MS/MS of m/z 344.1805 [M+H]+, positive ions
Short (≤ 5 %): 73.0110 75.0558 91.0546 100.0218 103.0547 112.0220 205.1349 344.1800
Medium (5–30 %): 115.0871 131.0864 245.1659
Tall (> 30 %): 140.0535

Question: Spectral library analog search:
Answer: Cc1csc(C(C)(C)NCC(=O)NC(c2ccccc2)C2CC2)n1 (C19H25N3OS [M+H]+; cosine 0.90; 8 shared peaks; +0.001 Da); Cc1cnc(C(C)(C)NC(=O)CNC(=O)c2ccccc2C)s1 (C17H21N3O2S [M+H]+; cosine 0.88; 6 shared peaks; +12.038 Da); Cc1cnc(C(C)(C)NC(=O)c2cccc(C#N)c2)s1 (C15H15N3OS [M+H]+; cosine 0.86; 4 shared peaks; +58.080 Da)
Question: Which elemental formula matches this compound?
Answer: C19H25N3OS
Question: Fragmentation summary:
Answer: 140.0535 C7H10NS+; 131.0864 C10H11+; 115.0871 C5H11N2O+
Question: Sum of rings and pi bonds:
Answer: 9
Question: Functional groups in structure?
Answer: amide; secondary amine; benzene ring; thiazole
Question: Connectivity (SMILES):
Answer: Cc1csc(C(C)(C)NCC(=O)NC2(c3ccccc3)CCC2)n1
Question: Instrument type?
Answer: Bruker timsTOF Pro 2
Question: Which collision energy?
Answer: stepped 20/40/60 eV
Question: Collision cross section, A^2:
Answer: 182.6
